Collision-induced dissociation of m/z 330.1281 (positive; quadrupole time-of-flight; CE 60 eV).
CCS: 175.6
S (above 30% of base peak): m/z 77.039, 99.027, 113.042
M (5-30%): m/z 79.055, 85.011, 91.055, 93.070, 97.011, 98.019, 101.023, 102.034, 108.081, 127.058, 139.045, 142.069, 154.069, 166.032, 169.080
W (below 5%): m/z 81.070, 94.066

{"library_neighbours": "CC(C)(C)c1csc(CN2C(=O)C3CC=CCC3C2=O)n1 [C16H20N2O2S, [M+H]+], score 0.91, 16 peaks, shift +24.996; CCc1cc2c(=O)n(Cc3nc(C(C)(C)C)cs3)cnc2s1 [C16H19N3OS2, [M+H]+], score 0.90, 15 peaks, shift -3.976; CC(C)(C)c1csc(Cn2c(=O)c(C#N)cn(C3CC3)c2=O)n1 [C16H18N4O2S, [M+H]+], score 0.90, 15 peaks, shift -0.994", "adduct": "[M+H]+", "formula": "C17H19N3O2S", "fragments": "169.080 C8H13N2S+, 166.032 C8H8NOS+, 154.069 C8H12NS+, 139.045 C7H9NS+, 93.070 C7H9+, 91.055 C7H7+, 79.055 C6H7+, 77.039 C6H5+", "smiles": "CC(C)(C)c1csc(CNC(=O)COc2ccccc2C#N)n1", "name": "N-[(4-tert-butyl-1,3-thiazol-2-yl)methyl]-2-(2-cyanophenoxy)acetamide"}
